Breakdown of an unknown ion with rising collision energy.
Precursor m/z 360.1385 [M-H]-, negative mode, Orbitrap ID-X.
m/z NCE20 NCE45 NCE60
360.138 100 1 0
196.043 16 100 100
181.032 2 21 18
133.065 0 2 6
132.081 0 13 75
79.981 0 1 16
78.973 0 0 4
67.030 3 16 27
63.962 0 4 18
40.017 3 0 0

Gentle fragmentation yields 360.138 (C18H22N3O3S-) as the main ion, while stronger fragmentation makes 196.043 (C9H10NO2S-) the main ion.
Formula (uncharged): C18H23N3O3S
Give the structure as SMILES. O=S(=O)(NC1CC(Cn2cccn2)CC1O)c1cccc(C2CC2)c1
